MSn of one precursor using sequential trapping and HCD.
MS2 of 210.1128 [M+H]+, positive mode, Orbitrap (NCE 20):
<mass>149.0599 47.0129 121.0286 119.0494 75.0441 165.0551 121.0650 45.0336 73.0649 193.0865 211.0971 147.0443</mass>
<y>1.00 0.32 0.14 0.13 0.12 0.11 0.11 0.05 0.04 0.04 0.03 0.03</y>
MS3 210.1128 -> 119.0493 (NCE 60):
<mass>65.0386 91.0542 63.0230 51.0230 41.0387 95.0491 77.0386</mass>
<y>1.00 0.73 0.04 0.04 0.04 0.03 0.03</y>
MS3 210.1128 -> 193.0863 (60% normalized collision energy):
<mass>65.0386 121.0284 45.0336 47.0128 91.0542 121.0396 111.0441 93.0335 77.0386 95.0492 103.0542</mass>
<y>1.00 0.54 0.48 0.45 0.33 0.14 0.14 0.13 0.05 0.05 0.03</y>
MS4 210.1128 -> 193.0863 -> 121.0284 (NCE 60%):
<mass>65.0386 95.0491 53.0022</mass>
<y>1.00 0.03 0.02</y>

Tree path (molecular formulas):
C11H16NO3+ -(C3H9NO2)-> C8H7O+
C11H16NO3+ -(H3N)-> C11H13O3+ -(C4H8O)-> C7H5O2+
1. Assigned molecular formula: C11H15NO3
2. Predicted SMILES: CCOCCOc1ccccc1C(N)=O
3. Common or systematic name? Etosalamide
